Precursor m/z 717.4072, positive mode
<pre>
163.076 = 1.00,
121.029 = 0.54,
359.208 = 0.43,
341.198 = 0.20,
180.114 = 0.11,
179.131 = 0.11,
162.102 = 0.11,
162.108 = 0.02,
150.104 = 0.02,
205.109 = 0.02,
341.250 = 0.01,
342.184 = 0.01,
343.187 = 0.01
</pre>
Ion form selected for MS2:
[2M+H]+
Anyone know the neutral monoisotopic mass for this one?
358.2005
What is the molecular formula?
C19H26N4O3
What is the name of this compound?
N-{[(1R,2R,4S)-2-hydroxy-4-(4-methyl-4H-1,2,4-triazol-3-yl)cyclopentyl]methyl}-4-(propan-2-yloxy)benzamide
Output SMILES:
CC(C)Oc1ccc(C(=O)NCC2CC(c3nncn3C)CC2O)cc1
Instrument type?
Bruker timsTOF Pro 2
CE:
60 eV
CCS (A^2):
266.9
